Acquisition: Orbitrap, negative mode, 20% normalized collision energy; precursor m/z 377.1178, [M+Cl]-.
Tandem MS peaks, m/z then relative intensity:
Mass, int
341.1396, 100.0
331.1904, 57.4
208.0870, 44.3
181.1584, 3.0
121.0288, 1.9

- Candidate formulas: C21H18N4O (+1.0 ppm), C13H19F5N4O (+1.5 ppm), C10H20F6N4O2 (-1.9 ppm); 30 CHNOPSFCl formulas within 5 ppm
- Composition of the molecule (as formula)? C21H18N4O
- Main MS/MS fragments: 341.1396 C21H17N4O-
- Neutral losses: ClH (hydrogen chloride) to 341.1396
- Which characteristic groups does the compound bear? urea; benzene ring; pyridine; imidazole
- Exam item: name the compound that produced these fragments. 1-BENZYL-3-{2-PHENYLIMIDAZO[1,2-A]PYRIDIN-3-YL}UREA
- Inferred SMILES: O=C(NCc1ccccc1)Nc1c(-c2ccccc2)nc2ccccn12
